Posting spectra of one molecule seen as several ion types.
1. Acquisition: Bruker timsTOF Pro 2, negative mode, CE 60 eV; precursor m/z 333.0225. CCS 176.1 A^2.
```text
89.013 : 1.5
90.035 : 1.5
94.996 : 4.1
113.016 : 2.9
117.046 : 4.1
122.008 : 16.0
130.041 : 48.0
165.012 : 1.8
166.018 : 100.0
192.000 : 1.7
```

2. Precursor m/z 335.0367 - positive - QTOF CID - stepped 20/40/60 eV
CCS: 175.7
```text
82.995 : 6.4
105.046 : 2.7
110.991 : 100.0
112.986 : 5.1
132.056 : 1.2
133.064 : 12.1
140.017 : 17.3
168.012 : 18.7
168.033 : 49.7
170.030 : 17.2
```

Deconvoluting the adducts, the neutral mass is 334.0298 from 333.0225 as [M-H]-; 334.0294 from 335.0367 as [M+H]+.
FORMULA	C14H11ClN4O2S
FRAGMENTS	from the [M+H]+ precursor, 168.033 C7H7ClN3+, 168.012 C7H6NO2S+, 140.017 C6H6NOS+, 110.991 C5H3OS+, 82.995 C4H3S+
SMILES	O=C(CNC(=O)c1ccsc1)Nc1n[nH]c2c(Cl)cccc12
